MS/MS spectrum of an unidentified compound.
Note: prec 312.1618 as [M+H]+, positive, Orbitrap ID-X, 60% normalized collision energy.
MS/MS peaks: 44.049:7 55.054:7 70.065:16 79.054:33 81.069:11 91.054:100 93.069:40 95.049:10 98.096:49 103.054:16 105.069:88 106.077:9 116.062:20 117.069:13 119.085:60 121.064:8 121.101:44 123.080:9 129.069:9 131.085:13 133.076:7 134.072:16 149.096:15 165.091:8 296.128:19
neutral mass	311.1555
precursor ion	C16H26NO3S+
fragments	134.072 C9H10O+, 121.101 C9H13+, 119.085 C9H11+, 116.062 C9H8+, 105.069 C8H9+, 98.096 C6H12N+, 79.054 C6H7+, 70.065 C4H8N+
formula	C16H25NO3S
rdbe	5
groups	methoxy; sulfonamide; benzene ring
name	1-(4-methoxy-2,3,5-trimethylbenzenesulfonyl)azepane
smiles	COc1c(C)cc(S(=O)(=O)N2CCCCCC2)c(C)c1C
